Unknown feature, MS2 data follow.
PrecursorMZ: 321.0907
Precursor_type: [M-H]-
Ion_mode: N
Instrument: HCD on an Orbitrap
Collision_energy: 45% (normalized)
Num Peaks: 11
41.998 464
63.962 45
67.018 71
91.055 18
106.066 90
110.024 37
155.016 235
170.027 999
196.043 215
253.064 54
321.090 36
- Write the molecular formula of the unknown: C15H18N2O4S
- Molecular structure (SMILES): Cc1ccc(S(=O)(=O)NCCCNC(=O)c2ccco2)cc1
- Name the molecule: N-(3-{[(4-methylphenyl)sulfonyl]amino}propyl)-2-furamide
